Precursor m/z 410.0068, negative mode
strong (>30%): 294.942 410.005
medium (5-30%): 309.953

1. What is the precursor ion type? [M-H]-
2. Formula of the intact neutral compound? C17H18BrNO4S
3. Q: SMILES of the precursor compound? CC(C)C(NS(=O)(=O)c1ccc(-c2ccc(Br)cc2)cc1)C(=O)O
4. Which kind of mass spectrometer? Orbitrap ID-X
5. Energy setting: NCE 20
